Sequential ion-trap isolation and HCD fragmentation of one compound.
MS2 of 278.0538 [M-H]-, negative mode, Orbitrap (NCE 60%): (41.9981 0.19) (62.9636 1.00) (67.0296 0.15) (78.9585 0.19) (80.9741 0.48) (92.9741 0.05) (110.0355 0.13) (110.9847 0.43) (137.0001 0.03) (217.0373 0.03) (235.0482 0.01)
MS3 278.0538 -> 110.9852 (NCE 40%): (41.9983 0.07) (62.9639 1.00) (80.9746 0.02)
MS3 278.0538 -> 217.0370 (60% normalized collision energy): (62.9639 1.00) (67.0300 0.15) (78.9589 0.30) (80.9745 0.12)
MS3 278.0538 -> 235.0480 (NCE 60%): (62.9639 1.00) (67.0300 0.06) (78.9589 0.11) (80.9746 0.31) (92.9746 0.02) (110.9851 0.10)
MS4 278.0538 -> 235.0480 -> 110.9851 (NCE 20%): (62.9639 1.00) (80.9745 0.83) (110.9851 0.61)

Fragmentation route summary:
C8H13N3O6P- -(C7H9N3O2)-> CH4O4P-
C8H13N3O6P- -(CH3NO2)-> C7H10N2O4P-
C8H13N3O6P- -(CHNO)-> C7H12N2O5P- -(C6H8N2O)-> CH4O4P-
Question: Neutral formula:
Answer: C8H14N3O6P
Question: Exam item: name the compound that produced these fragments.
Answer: Cidofovir
Question: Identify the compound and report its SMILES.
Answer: Nc1ccn(CC(CO)OCP(=O)(O)O)c(=O)n1
